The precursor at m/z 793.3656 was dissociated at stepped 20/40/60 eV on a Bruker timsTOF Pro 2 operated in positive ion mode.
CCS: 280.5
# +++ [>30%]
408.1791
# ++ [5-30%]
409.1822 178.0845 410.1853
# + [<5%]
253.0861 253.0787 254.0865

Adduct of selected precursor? [2M+Na]+. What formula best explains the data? C22H27NO5. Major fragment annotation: 408.1791 C22H27NNaO5+; 253.0861 C16H13O3+; 178.0845 C8H13NNaO2+. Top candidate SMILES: CC(C)c1cccc(-c2ccc(C(=O)N(CCC(=O)O)C3CCOCC3)o2)c1.
